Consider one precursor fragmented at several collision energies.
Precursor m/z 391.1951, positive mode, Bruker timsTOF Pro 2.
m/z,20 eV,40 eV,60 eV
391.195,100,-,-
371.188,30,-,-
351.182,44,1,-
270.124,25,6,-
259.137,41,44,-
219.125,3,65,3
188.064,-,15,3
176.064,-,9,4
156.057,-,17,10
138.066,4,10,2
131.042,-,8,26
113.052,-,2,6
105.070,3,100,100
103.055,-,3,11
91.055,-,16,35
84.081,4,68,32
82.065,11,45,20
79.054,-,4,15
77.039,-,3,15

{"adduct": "[M+H]+", "formula": "C20H24F2N4O2", "smiles": "O=C(Cn1ccc(C(F)F)n1)NC1CCN(C(=O)CCc2ccccc2)CC1"}
